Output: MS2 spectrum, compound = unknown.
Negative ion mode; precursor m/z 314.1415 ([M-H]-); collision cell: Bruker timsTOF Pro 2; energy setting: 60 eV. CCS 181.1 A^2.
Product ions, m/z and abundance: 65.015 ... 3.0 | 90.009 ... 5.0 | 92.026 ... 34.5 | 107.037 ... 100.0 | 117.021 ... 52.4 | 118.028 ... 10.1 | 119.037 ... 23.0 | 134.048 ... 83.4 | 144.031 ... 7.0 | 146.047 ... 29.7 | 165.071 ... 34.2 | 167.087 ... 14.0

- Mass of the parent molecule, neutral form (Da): 315.1484
- Deduce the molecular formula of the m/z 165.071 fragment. C13H9-
- Key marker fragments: 134.048 = deprotonated adenine
- What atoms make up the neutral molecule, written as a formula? C19H17N5
- Which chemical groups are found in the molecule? benzene ring, imidazole, pyrimidine
- Structure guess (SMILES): c1ccc(C(CNc2ncnc3nc[nH]c23)c2ccccc2)cc1
